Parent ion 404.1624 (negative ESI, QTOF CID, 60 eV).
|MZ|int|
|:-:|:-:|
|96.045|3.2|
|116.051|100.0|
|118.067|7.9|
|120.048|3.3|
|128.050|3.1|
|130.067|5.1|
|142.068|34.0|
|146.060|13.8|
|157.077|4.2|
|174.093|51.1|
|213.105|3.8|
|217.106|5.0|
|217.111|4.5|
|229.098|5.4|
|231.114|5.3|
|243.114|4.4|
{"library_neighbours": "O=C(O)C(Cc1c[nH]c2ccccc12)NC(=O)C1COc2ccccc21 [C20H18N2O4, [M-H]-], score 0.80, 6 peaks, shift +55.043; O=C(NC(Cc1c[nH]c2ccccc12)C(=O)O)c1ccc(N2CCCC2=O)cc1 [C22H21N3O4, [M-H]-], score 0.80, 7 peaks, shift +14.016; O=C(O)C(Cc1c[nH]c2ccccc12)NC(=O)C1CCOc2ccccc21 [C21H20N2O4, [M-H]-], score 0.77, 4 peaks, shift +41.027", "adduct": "[M-H]-", "neutral_mass": "405.1689", "formula": "C23H23N3O4", "fragments": "174.093 C11H12NO-, 146.060 C9H8NO-, 142.068 C10H8N-, 118.067 C8H8N-, 116.051 C8H6N-", "smiles": "O=C(NC(Cc1c[nH]c2ccccc12)C(=O)O)c1ccc(N2CCCCC2=O)cc1", "name": "(2S)-3-(1H-indol-3-yl)-2-{[4-(2-oxopiperidin-1-yl)phenyl]formamido}propanoic acid"}
